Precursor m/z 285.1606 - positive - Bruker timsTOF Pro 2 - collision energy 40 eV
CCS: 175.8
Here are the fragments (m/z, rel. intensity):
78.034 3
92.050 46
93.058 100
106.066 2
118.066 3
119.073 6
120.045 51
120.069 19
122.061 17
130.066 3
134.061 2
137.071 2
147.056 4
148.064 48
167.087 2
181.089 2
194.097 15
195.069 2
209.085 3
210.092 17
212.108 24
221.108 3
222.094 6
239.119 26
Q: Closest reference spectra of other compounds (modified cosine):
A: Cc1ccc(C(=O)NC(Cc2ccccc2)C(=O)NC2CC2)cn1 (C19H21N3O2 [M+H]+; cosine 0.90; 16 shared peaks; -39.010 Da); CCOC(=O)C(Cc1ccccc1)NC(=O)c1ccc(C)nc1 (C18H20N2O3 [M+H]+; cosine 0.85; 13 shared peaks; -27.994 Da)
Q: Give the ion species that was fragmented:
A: [M+H]+
Q: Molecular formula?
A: C17H20N2O2
Q: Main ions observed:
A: 148.064 C8H8N2O+; 120.045 C7H6NO+; 93.058 C6H7N+
Q: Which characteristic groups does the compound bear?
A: amide, benzene ring, pyridine
Q: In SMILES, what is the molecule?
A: CCOC(CNC(=O)c1ccc(C)nc1)c1ccccc1
